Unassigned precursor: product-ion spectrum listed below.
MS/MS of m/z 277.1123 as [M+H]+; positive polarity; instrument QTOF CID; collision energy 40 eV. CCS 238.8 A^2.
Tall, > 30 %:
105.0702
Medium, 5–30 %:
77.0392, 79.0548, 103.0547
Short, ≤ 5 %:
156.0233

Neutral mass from [M+H]+: 277.1123 - 1.0073 = 276.1050 Da.
Tolerance 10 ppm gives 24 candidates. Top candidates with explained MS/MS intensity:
C13H16N4OS +2.0 ppm, 100%
C10H17FN4O2S -2.2 ppm, 100%
C8H11F3N8 -3.1 ppm, 100%
C18H13FN2 -4.5 ppm, 100%
C15H14F2N2O -8.7 ppm, 100%
Both C13H16N4OS and C8H11F3N8 annotate the same product ions, yet the formula is C13H16N4OS (+2.0 ppm, RDBE 8).
Fragment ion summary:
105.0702 C8H9+, loss of C5H8N4OS
103.0547 C8H7+, loss of C5H10N4OS
79.0548 C6H7+, loss of C7H10N4OS
77.0392 C6H5+, loss of C7H12N4OS; phenyl
These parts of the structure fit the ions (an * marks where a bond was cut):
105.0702 *Cc1ccccc1C
103.0547 *Cc1ccccc1C
79.0548 *c1ccccc1*
77.0392 *c1ccccc1*
Hit: 2-(3-methyl-5-{[(2-methylphenyl)methyl]sulfanyl}-4H-1,2,4-triazol-4-yl)acetamide, C13H16N4OS, Cc1ccccc1CSc1nnc(C)n1CC(N)=O
